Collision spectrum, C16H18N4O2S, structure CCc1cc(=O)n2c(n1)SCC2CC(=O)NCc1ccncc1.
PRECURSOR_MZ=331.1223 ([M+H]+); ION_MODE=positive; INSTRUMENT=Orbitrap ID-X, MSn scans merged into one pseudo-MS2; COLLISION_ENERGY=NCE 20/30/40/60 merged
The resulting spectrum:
331.122:410[C16H19N4O2S+] 223.053:999[C10H11N2O2S+] 195.059:496[C9H11N2OS+] 181.043:46[C8H9N2OS+] 175.087:696[C10H11N2O+] 162.079:100[C9H10N2O+] 140.016:104[C6H6NOS+] 136.076:636 98.006:74[C4H4NS+] 92.049:853[C6H6N+] 81.033:77[C5H5O+] 65.038:382 55.054:64 54.034:147[C3H4N+] 53.039:73[C4H5+]
